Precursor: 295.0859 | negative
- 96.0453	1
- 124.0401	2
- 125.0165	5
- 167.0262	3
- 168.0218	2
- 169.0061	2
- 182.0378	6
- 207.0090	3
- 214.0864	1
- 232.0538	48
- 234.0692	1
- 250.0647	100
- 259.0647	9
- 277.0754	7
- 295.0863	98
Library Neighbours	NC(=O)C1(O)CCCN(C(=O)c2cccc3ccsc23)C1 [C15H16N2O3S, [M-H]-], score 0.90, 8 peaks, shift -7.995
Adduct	[M-H]-
Neutral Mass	296.0928
Formula	C14H17ClN2O3
Precursor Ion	C14H16ClN2O3-
Groups	amide; alcohol; benzene ring; piperidine; aryl chloride
Smiles	Cc1cc(C(=O)N2CCCC(O)(C(N)=O)C2)ccc1Cl
Instrument	Bruker timsTOF Pro 2
Collision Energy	stepped 20/40/60 eV
Ccs	167.8
